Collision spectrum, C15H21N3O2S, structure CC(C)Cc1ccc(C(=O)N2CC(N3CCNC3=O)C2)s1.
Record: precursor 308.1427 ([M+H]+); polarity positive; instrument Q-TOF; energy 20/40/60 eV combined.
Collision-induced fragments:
Ion m/z | I [%]
80.0504 | 4
82.0657 | 4
96.0034 | 10
97.0110 | 9
99.0556 | 35
113.0715 | 8
123.9984 | 9
125.0060 | 21
125.0713 | 56
143.0822 | 48
167.0530 | 100
184.0799 | 3
222.0956 | 3
308.1435 | 40
